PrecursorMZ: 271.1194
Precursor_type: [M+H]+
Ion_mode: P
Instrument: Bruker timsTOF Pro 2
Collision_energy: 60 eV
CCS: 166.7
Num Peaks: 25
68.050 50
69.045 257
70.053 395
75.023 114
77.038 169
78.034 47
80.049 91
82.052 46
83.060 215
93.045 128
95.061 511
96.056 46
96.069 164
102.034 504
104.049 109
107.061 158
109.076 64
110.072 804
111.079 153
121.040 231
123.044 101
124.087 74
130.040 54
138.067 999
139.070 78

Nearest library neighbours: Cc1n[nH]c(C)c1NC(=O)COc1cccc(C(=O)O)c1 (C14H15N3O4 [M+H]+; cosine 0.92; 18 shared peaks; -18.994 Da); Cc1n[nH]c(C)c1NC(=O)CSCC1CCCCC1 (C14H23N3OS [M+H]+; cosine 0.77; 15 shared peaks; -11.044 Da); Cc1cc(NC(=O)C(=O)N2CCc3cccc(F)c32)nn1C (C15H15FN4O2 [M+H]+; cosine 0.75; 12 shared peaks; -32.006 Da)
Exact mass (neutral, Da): 270.1117
Which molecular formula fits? C14H14N4O2
Any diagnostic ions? 77.038 = phenyl
Functional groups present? amide, nitrile, benzene ring, pyrazole
Which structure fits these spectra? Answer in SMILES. Cc1n[nH]c(C)c1NC(=O)COc1ccccc1C#N
Molecule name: 2-(2-cyanophenoxy)-N-(3,5-dimethyl-1H-pyrazol-4-yl)acetamide
